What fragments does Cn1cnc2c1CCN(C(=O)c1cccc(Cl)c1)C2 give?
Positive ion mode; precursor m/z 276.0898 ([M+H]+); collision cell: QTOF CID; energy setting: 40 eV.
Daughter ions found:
strong (>30%): 138.995 111.000
medium (5-30%): 109.076
weak (<5%): 121.077
